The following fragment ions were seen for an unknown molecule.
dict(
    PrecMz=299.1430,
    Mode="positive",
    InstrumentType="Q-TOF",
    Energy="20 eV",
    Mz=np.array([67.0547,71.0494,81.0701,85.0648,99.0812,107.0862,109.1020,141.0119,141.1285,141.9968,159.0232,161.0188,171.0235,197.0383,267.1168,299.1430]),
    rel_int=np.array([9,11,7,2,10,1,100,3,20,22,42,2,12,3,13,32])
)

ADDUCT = [M+H]+
FORMULA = C14H22N2O3S
SMILES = CCC1(CC)C(NC(=O)c2csc(CO)n2)CC1OC
